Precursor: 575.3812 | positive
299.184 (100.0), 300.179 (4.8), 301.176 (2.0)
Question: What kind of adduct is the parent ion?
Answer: [2M+Na]+
Question: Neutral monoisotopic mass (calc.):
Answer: 276.1950
Question: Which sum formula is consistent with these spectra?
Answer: C15H24N4O
Question: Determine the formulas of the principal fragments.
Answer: 299.184 C15H24N4NaO+
Question: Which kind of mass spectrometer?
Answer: Bruker timsTOF Pro 2
Question: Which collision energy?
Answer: 40 eV
Question: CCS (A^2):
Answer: 245.8
